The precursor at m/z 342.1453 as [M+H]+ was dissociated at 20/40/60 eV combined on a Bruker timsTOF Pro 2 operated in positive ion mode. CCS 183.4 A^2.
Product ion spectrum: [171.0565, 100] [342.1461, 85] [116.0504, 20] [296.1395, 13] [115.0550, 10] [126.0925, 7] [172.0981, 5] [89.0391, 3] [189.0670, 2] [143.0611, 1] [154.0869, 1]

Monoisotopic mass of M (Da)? 341.1376. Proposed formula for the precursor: C18H20N3O4+. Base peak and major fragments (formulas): 296.1395 C17H18N3O2+; 172.0981 C8H14NO3+; 171.0565 C10H7N2O+; 126.0925 C7H12NO+; 116.0504 C8H6N+. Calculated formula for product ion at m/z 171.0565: C10H7N2O+. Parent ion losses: CH2O2 (formic acid (or H2O + CO)) to 296.1395. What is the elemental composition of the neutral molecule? C18H19N3O4. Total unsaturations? 11. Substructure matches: carboxylic acid; amide; benzene ring; pyrrolidine; pyrazole. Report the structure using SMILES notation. O=C(c1cc(-c2ccccc2)[nH]n1)N1CC2COCCC2(C(=O)O)C1.
